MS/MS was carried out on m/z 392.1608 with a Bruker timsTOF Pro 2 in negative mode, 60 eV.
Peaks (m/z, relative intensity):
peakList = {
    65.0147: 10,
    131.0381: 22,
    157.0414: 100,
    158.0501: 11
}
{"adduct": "[M-H]-", "neutral_mass": "393.1689", "precursor_ion": "C22H22N3O4-", "formula": "C22H23N3O4", "groups": "ester, amide, methoxy, benzene ring, pyrazole", "smiles": "c1(C(C)(C)C(=O)OC)ccc(NC(=O)c2ccn(-c3cccc(OC)c3)n2)cc1"}
